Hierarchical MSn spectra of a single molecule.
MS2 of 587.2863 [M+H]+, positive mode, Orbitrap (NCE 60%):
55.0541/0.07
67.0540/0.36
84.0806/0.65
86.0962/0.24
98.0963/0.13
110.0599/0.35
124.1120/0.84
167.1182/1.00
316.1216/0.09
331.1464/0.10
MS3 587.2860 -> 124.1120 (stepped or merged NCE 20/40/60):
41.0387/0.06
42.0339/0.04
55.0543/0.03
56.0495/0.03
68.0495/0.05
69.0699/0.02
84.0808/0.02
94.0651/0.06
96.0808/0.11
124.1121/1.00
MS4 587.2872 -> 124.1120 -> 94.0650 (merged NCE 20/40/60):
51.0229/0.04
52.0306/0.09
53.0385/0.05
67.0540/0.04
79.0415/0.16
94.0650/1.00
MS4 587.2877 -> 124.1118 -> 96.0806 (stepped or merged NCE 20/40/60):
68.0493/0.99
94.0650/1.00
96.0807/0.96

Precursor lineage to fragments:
C33H39N4O6+ -(C25H25N3O6)-> C8H14N+ -(C2H6)-> C6H8N+
C33H39N4O6+ -(C25H25N3O6)-> C8H14N+ -(C2H4)-> C6H10N+
1. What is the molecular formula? C33H38N4O6
2. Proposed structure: CCc1c2c(nc3ccc(OC(=O)N4CCC(N5CCCCC5)CC4)cc13)-c1cc3c(c(=O)n1C2)COC(=O)C3(O)CC
3. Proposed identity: irinotecan
